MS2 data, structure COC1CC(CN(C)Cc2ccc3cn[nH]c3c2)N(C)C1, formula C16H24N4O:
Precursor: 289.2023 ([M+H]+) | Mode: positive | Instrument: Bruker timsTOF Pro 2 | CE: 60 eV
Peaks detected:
+++ [above 30% of base peak]: 131.061 [C8H7N2+]	128.108 [C7H14NO+]	96.081 [C6H10N+]	81.058 [C5H7N+]	82.066 [C5H8N+]	80.050 [C5H6N+]	77.039 [C6H5+]
++ [5-30%]: 84.082 [C5H10N+]	94.066 [C6H8N+]	85.066 [C5H9O+]	104.050	100.076 [C5H10NO+]	98.060 [C5H8NO+]	103.055	113.084	86.061 [C4H8NO+]
CCS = 166.1
